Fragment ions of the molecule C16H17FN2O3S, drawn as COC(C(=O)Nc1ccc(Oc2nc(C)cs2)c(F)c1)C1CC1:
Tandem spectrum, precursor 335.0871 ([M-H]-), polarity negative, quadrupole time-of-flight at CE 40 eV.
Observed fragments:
335.089 7 C16H16FN2O3S-
152.015 100 C7H3FNO2-
149.030 3
114.001 16 C4H4NOS-
104.014 6 C6H2NO-
98.007 6 C4H4NS-
